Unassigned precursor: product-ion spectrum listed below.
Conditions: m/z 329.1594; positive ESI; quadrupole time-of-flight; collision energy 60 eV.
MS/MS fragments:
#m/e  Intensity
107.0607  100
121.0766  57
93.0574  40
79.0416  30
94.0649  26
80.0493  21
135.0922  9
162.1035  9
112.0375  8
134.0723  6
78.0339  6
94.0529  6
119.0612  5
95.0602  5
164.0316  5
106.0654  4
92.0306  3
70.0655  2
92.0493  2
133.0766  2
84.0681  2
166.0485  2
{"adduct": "[M+H]+", "neutral_mass": "328.1511", "precursor_ion": "C15H20F3N4O+", "fragments": "135.0922 C8H11N2+; 121.0766 C7H9N2+; 107.0607 C6H7N2+; 94.0649 C6H8N+; 80.0493 C5H6N+", "formula": "C15H19F3N4O", "groups": "lactam; tertiary amine; aniline nitrogen; pyridine; piperazine; trifluoromethyl", "smiles": "O=C1C(N2CCN(c3ccncc3)CC2)CCN1CC(F)(F)F"}
